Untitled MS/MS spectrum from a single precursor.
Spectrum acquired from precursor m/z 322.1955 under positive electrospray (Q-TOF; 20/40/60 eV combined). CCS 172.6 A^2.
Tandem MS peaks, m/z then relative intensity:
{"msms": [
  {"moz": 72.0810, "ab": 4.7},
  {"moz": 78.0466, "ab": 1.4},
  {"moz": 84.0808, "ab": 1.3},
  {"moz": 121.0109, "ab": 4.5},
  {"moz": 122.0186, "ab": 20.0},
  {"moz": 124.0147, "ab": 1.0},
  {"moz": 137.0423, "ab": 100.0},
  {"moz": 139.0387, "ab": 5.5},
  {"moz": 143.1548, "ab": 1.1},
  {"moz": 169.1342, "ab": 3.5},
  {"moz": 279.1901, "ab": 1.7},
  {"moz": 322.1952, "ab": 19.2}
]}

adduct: [M+H]+
formula: C17H27N3OS
smiles: CCN(C)CC1CCN(C(=O)NCc2ccc(SC)cc2)C1
